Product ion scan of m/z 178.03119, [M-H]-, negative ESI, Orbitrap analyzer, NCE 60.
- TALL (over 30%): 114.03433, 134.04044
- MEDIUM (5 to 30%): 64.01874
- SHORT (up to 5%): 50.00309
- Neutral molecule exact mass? 179.0383
- Molecular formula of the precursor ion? C9H5FNO2-
- Fragment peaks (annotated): 114.03433 C8H4N-
- What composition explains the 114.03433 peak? C8H4N-
- Proposed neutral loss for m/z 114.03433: CHFO2
- Empirical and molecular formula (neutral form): C9H6FNO2
- Rings/DBs: 7
- List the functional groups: carboxylic acid; benzene ring; indole; aryl fluoride
- Compound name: 5-fluoro-1H-indole-3-carboxylic acid
- Structure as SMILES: O=C(O)c1c[nH]c2ccc(F)cc12
